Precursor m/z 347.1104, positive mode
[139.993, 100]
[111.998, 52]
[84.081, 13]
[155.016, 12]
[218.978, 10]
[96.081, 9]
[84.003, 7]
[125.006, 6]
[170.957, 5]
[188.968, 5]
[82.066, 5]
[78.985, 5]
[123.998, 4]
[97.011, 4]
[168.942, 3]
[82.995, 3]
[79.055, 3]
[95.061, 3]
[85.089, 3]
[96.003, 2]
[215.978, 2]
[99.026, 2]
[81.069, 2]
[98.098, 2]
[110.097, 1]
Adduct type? [M+H]+. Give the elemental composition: C14H22N2O4S2. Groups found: ester, methoxy, secondary amine, sulfonamide, piperidine, thiophene. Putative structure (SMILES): C1CN(S(=O)(=O)c2c(C)csc2C(=O)OC)CCC1CNC. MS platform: Bruker timsTOF Pro 2. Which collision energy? 60 eV. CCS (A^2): 171.4.
